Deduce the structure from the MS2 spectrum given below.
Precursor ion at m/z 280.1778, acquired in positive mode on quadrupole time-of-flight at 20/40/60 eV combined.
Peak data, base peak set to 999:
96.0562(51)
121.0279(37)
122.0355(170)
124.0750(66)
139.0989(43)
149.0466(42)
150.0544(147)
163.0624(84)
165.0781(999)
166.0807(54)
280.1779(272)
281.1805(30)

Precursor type [M+H]+; M(neutral) = 280.1778 - 1.0073 = 279.1705 Da.
9 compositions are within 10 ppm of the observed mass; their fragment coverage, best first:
C13H21N5O2 +3.6 ppm, 95%
C8H22ClN9 +6.6 ppm, 86%
C10H22FN5O3 -0.5 ppm, 78%
C13H29NOS2 +5.3 ppm, 74%
C13H21N5O2 (+3.6 ppm, RDBE 6) gives the best fit to the product ions.
Fragment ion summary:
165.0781 C7H9N4O+, loss of C6H13NO
163.0624 C7H7N4O+, loss of C6H15NO
149.0466 C6H5N4O+, loss of C7H17NO
139.0989 C6H11N4+, loss of C7H11NO2
124.0750 C7H10NO+, loss of C6H12N4O
122.0355 C5H4N3O+, loss of C8H18N2O
96.0562 C4H6N3+, loss of C9H16N2O2
These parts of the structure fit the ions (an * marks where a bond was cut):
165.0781 *C(=O)Nc1cnc(N(C)C)nc1
163.0624 *C(=O)Nc1cnc(N(C)C)nc1
139.0989 *Nc1cnc(N(C)C)nc1
122.0355 *C(=O)Nc1cnc(*)nc1
Compound: 1-[2-(dimethylamino)pyrimidin-5-yl]-3-[1-(methoxymethyl)cyclobutyl]urea. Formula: C13H21N5O2. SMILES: CN(C)c1ncc(NC(=O)NC2(COC)CCC2)cn1.
